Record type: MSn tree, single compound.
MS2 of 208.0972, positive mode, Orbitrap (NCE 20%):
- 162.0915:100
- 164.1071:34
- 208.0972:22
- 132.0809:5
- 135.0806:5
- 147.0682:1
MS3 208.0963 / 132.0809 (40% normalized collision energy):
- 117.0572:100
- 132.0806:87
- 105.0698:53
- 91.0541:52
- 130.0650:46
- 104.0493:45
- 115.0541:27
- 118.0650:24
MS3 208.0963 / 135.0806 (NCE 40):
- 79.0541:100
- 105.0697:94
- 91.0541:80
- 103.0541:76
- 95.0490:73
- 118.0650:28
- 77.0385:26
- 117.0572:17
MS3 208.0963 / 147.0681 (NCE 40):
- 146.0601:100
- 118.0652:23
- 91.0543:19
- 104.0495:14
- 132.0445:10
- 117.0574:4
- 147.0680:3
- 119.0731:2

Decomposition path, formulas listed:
C11H14NO3+, minus C2H4O3 gives C9H10N+
C11H14NO3+, minus C2H3NO2 gives C9H11O+
C11H14NO3+, minus C2H5O2 gives C9H9NO+
{"adduct": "[M+H]+", "formula": "C11H13NO3", "smiles": "c12c(OC)cccc1C(C(=O)O)NCC2"}
